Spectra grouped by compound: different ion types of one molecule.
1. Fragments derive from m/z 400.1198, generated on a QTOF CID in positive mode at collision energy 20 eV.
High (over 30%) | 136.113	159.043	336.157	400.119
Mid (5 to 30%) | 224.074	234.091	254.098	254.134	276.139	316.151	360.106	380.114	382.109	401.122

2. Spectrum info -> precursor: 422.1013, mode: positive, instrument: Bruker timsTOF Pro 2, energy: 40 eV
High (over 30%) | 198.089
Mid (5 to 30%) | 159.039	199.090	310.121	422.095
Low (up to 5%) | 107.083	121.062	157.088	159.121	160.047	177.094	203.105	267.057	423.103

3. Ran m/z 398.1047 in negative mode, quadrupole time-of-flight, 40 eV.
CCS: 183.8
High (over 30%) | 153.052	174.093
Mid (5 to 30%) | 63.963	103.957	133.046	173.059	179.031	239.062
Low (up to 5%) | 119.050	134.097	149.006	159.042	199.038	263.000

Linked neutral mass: 399.1125 from 400.1198 as [M+H]+, 399.1121 from 422.1013 as [M+Na]+, 399.1120 from 398.1047 as [M-H]-
1. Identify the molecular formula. C19H20F3NO3S
2. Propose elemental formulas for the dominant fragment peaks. from the [M+Na]+ precursor, 198.089 C11H13NNaO+
3. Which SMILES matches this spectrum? CC(C)c1cccc(NC(=O)CS(=O)(=O)Cc2ccccc2C(F)(F)F)c1
